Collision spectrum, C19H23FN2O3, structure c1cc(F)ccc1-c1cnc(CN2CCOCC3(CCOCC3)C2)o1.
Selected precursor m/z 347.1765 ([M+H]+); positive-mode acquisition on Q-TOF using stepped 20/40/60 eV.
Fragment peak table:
# Tall, > 30 %
121.0458; 176.0516; 184.1341; 347.1770
# Medium, 5–30 %
101.0396
